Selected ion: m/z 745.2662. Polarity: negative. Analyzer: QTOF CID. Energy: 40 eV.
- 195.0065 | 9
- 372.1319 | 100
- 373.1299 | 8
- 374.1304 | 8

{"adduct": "[2M-H]-", "formula": "C15H21F2N5O2S", "precursor_ion": "C30H41F4N10O4S2-"}
